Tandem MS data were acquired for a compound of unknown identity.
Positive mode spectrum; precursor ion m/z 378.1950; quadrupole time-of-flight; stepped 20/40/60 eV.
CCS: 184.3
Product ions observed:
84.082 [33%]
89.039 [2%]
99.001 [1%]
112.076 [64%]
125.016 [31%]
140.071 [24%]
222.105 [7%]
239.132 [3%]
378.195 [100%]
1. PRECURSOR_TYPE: [M+H]+
2. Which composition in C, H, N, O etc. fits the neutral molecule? C20H28ClN3O2
3. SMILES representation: O=C(CN1CCCCC1=O)NCC1CCN(Cc2ccccc2Cl)CC1
